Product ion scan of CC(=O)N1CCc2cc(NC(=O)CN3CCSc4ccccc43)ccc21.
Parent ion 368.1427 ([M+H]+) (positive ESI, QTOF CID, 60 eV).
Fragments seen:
164.053	18	C9H10NS+
149.030	6	C8H7NS+
138.018	5
136.022	100	C7H6NS+
130.066	8	C9H8N+
109.011	13	C6H5S+
77.039	3	C6H5+
CCS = 191.3
